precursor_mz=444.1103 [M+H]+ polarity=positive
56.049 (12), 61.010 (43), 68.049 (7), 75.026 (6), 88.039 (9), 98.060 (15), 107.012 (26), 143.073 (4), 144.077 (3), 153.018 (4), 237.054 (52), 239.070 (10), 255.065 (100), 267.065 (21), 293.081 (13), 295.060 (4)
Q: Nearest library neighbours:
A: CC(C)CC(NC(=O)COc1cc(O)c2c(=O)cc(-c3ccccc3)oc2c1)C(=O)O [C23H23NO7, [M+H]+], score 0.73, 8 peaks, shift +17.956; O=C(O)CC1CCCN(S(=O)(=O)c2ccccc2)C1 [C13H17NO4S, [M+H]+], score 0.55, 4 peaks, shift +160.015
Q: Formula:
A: C22H21NO7S
Q: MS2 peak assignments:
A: 267.065 C16H11O4+; 255.065 C15H11O4+; 237.054 C15H9O3+; 98.060 C5H8NO+; 61.010 C2H5S+
Q: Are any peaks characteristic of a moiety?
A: 153.018 = flavonoid A-ring RDA ion (1,3A+)
Q: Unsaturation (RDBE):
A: 13
Q: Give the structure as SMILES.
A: c1ccc(-c2cc(=O)c3c(O)cc(OCC(=O)NC(CCSC)C(=O)O)cc3o2)cc1
Q: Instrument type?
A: Orbitrap ID-X
Q: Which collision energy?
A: 60% (normalized)
